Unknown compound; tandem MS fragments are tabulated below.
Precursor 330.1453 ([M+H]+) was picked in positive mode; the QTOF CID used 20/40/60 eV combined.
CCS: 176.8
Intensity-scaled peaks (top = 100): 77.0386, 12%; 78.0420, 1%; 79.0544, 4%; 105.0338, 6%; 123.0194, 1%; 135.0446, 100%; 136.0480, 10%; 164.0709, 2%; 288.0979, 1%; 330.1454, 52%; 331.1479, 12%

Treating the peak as [M+H]+ leaves a neutral of 330.1453 - 1.0073 = 329.1380 Da.
With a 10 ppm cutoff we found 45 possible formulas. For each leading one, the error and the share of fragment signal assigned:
C10H19N9O2S -0.7 ppm, 92%
C17H19N3O4 +1.4 ppm, 92%
C12H20ClN7O2 +4.0 ppm, 92%
Candidate C17H19N3O4 preferred (+1.4 ppm, RDBE 10); candidates such as C10H19N9O2S achieve the same coverage only with more heteroatom kinds.
Assigned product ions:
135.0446 C8H7O2+, loss of C9H13N3O2; methylenedioxybenzyl or methoxybenzoyl
105.0338 C7H5O+, loss of C10H15N3O3
79.0544 C6H7+, loss of C11H13N3O4
77.0386 C6H5+, loss of C11H15N3O4; phenyl
Here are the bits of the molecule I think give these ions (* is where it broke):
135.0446 *Cc1ccc2c(c1)OCO2
Spectrum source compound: CCCn1nc(C(=O)N(C)Cc2ccc3c(c2)OCO3)ccc1=O, C17H19N3O4.
